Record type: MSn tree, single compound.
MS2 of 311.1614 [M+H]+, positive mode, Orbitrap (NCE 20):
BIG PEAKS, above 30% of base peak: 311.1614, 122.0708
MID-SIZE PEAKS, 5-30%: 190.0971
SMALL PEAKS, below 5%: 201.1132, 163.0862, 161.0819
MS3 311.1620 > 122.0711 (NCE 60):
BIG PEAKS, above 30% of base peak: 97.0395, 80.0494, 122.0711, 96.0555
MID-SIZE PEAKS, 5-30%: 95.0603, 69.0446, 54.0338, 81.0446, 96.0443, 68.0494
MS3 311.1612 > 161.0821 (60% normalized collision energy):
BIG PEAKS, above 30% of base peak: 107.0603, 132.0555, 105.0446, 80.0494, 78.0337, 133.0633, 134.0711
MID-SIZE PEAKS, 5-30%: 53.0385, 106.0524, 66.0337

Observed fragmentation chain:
C16H19N6O+ -(C10H11N3O)-> C6H8N3+
C16H19N6O+ -(C8H10N2O)-> C8H9N4+
Provide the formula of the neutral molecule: C16H18N6O. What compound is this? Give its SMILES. O=C(c1cc2c(nn1)CCC2)N1CCN(c2ncccn2)CC1.
